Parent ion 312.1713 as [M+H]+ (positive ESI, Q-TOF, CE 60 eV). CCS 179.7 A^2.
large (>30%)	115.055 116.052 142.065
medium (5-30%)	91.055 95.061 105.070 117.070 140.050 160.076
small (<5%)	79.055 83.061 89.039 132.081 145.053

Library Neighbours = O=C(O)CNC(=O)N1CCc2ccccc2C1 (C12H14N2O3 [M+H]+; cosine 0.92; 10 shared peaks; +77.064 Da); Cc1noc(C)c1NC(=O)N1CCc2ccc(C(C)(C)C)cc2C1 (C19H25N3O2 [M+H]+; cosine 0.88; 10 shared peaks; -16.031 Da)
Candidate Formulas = C18H21N3O2 (+2.1 ppm), C8H19F2N9O2 (+3.4 ppm), C12H26ClN3O4 (+9.1 ppm); 26 CHNOPSFCl formulas within 10 ppm
Formula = C18H21N3O2
Precursor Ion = C18H22N3O2+
Smiles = Cn1cc(C2OCCC2C(=O)N2CCc3ccccc3C2)cn1
Name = 2-[(2S,3S)-2-(1-methyl-1H-pyrazol-4-yl)oxolane-3-carbonyl]-1,2,3,4-tetrahydroisoquinoline
